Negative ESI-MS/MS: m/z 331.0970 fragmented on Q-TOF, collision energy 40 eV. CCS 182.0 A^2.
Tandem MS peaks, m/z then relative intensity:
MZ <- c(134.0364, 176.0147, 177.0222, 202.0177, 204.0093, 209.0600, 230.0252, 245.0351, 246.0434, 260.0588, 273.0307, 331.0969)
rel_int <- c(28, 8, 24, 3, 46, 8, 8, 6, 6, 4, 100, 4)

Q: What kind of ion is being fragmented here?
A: [M-H]-
Q: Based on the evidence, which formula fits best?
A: C16H17ClN4O2
Q: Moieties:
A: amide; lactam; benzene ring; pyrazole; aryl chloride
Q: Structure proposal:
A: CC1C(=O)NCCCN1C(=O)c1cc(-c2ccc(Cl)cc2)n[nH]1
